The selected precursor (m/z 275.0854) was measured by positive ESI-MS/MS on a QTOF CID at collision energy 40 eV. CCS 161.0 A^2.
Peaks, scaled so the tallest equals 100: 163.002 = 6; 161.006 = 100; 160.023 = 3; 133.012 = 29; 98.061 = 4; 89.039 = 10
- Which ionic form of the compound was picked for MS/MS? [M+H]+
- Give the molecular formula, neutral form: C14H14N2O2S
- Top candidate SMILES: CN1CCC(NC(=O)c2cc3ccccc3s2)C1=O
